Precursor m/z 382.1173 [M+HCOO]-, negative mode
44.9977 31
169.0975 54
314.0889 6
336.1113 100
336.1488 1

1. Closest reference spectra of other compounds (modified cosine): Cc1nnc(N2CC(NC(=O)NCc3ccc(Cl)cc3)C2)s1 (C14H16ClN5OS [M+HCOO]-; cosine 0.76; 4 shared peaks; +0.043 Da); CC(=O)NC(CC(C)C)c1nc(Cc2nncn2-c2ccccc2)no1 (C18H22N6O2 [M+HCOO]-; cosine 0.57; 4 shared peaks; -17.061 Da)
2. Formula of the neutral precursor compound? C16H20ClN3O3
3. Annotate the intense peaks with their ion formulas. 336.1113 C16H19ClN3O3-, 169.0975 C8H13N2O2-
4. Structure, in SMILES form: CC1OC2(CCN(C(=O)NCc3ccccc3Cl)CC2)NC1=O
5. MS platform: Orbitrap ID-X
6. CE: NCE 15%
